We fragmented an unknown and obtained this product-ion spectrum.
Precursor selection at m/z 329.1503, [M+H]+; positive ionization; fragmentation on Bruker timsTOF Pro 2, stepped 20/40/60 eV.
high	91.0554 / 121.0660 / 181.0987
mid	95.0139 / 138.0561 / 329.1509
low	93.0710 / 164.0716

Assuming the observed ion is [M+H]+, M is 329.1503 - 1.0073 = 328.1430 Da.
A 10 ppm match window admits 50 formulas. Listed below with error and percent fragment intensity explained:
C11H20N8O2S +0.1 ppm, 100%
C15H21FN2O5 -1.3 ppm, 100%
C18H20N2O4 +2.2 ppm, 100%
Result: C18H20N2O4 (+2.2 ppm, RDBE 10). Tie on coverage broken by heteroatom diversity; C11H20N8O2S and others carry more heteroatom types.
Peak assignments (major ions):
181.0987 C9H13N2O2+, loss of C9H8O2
164.0716 C9H10NO2+, loss of C9H11NO2
138.0561 C7H8NO2+, loss of C11H13NO2
121.0660 C8H9O+, loss of C10H12N2O3
95.0139 C5H3O2+, loss of C13H18N2O2
91.0554 C7H7+, loss of C11H14N2O4; benzyl/tropylium
Parts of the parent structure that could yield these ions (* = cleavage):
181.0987 *N1CCN(C(=O)c2ccco2)CC1
121.0660 *Cc1ccccc1OC
95.0139 *C(=O)c1ccco1
91.0554 *Cc1ccccc1*
The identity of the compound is C1CN(C(=O)c2ccco2)CCN1C(=O)Cc1ccccc1OC, formula C18H20N2O4.
